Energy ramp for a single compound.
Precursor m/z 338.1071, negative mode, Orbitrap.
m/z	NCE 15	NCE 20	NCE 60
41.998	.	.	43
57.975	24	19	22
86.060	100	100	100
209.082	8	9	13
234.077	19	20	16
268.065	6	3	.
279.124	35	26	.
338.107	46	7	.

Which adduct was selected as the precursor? [M-H]-. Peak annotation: 86.060 C4H8NO-, 57.975 CNS-, 41.998 CNO-. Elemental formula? C17H17N5OS. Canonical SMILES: CCCC(=O)NC(=S)Nc1ccc2nn(-c3ccccc3)nc2c1. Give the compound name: N-butyryl-N'-(2-phenyl-2H-1,2,3-benzotriazol-5-yl)thiourea.
